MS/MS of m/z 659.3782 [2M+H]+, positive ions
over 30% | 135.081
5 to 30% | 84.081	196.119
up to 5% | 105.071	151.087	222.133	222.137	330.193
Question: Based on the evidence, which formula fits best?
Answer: C17H23N5O2
Question: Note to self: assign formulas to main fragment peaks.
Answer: 330.193 C17H24N5O2+, 196.119 C8H14N5O+, 135.081 C9H11O+, 84.081 C5H10N+
Question: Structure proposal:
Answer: COc1ccccc1C(C)NC(=O)c1cn(C2CCNCC2)nn1
Question: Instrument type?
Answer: Bruker timsTOF Pro 2
Question: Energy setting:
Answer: 40 eV
Question: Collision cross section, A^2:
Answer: 267.3
